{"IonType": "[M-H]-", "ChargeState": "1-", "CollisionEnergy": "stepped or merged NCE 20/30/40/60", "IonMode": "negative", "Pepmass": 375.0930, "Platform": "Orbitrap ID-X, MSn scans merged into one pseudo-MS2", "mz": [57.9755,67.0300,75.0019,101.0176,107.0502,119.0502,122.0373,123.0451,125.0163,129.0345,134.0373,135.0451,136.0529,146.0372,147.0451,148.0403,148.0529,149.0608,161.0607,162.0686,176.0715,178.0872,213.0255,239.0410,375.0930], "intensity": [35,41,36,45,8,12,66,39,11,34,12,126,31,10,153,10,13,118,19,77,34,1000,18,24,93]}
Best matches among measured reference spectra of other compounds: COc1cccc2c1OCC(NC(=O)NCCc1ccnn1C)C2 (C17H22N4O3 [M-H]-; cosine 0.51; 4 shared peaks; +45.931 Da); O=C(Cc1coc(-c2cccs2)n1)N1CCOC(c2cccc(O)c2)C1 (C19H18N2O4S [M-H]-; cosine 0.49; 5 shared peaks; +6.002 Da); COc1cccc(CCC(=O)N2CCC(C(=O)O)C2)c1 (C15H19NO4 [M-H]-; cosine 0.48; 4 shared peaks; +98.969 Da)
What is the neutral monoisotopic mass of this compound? 376.1012
What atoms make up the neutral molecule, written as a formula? C19H21ClN2O2S
Annotate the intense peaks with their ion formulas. 178.0872 C10H12NO2-; 149.0608 C9H9O2-; 147.0451 C9H7O2-; 135.0451 C8H7O2-; 123.0451 C7H7O2-; 101.0176 C3H5N2S-; 75.0019 CH3N2S-; 57.9755 CNS-
Identify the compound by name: TO0A0464
Elucidated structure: Oc1cc2c(cc1O)CN(C(=S)NCCc1ccc(Cl)cc1)CCC2
